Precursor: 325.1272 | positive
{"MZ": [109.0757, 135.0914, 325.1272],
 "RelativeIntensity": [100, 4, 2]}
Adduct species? [M+H]+
Identify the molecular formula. C15H15F3N4O
Major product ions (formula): 135.0914 C8H11N2+, 109.0757 C6H9N2+
What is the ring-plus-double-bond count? 9
Molecular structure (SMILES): c1(C(=O)N2CCCc3c(cnn3C)C2)ncccc1C(F)(F)F
MS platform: Orbitrap ID-X
CE: 30% (normalized)
